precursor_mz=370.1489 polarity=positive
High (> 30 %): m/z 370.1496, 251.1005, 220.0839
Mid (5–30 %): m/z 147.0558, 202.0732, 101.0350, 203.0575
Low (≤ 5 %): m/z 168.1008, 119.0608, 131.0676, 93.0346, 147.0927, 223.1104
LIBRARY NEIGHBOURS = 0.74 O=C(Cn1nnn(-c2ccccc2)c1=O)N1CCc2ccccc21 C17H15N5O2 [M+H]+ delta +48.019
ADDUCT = [M+H]+
CANDIDATE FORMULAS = C16H18F3N5O2 (+1.0 ppm), C11H21F6N5S (-1.5 ppm), C9H23F4N7S2 (+6.4 ppm), C11H24F4N3O4P (-6.6 ppm); 76 CHNOPSFCl formulas within 10 ppm
FORMULA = C16H18F3N5O2
FRAGMENTS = 220.0839 C9H10N5O2+; 203.0575 C9H7N4O2+
RDBE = 9
SMILES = O=C(Cn1nnn(-c2ccccc2)c1=O)NC1CCC(C(F)(F)F)CC1
INSTRUMENT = Bruker timsTOF Pro 2
COLLISION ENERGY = 20 eV
CCS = 187.8
